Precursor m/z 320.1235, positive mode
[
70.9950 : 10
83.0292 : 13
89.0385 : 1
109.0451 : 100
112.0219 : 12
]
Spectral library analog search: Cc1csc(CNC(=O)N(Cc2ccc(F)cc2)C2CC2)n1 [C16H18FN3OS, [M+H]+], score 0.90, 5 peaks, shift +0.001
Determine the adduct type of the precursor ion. [M+H]+
Monoisotopic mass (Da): 319.1155
Possible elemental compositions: C18H22ClNS (+0.2 ppm), C8H20ClF2N7S (+1.5 ppm), C16H18FN3OS (+2.4 ppm), C10H20F3N3O3S (-4.8 ppm), C19H17N3S (+6.0 ppm); 48 CHNOPSFCl formulas within 10 ppm
What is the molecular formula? C16H18FN3OS
Putative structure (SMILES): c1cccc(CN(C(=O)NCc2csc(C)n2)C2CC2)c1F
MS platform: Bruker timsTOF Pro 2
Collision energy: 60 eV
CCS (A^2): 170.1
